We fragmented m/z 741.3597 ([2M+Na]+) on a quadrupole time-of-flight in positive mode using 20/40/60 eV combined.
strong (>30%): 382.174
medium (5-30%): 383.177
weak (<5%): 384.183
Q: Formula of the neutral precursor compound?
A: C19H25N3O4
Q: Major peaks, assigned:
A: 382.174 C19H25N3NaO4+
